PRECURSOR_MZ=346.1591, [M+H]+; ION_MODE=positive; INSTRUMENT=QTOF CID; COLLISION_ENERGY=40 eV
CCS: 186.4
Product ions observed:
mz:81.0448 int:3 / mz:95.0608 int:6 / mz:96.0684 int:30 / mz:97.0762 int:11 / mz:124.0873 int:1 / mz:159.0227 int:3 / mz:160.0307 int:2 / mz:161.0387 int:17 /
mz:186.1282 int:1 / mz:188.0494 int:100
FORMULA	C18H23N3O2S
SMILES	Cc1cccc(C2=CCN(S(=O)(=O)c3c(C)cnn3C)CC2)c1C
